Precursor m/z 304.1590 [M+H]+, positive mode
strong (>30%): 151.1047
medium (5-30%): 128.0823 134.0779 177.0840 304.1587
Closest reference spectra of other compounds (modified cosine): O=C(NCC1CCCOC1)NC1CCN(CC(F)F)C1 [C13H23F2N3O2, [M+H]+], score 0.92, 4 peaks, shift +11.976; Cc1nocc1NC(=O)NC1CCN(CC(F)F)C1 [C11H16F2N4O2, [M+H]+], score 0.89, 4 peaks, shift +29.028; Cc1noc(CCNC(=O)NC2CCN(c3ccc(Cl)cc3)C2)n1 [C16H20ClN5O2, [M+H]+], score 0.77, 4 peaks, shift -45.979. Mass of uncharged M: 303.1507. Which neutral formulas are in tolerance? C12H19F2N5O2 (+3.4 ppm), C14H25NO4S (+4.3 ppm), C15H18FN5O (+7.2 ppm), C9H23F2N5O2S (-7.7 ppm), C11H21N5O5 (-8.4 ppm); 20 CHNOPSFCl formulas within 10 ppm. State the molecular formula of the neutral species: C12H19F2N5O2. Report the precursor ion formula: C12H20F2N5O2+. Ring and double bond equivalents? 5. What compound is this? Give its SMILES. COc1nn(C)cc1NC(=O)NC1CCN(CC(F)F)C1. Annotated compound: 1-[1-(2,2-difluoroethyl)pyrrolidin-3-yl]-3-(3-methoxy-1-methyl-1H-pyrazol-4-yl)urea. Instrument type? Bruker timsTOF Pro 2. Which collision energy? 20 eV.
